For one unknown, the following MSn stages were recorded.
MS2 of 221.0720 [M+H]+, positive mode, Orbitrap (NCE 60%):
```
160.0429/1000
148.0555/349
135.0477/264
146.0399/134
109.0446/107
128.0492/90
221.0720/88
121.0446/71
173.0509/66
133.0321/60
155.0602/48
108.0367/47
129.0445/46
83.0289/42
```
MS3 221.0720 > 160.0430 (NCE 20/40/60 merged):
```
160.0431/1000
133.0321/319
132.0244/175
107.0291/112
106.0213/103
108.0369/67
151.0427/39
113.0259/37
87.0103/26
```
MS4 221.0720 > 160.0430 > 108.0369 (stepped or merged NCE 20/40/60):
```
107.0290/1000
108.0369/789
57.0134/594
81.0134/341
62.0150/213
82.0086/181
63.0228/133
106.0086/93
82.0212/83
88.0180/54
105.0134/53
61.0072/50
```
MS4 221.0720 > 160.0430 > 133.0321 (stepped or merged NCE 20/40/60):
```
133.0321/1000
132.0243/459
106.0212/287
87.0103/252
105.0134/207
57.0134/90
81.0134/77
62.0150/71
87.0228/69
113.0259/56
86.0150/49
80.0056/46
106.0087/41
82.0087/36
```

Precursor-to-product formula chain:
C11H10FN2O2+ -(C2H5O2)-> C9H5FN2+ -(C2N2)-> C7H5F+
C11H10FN2O2+ -(C2H5O2)-> C9H5FN2+ -(CHN)-> C8H4FN+
formula: C11H9FN2O2
smiles: Cc1cc(F)ccc1-n1ccc(C(=O)O)n1
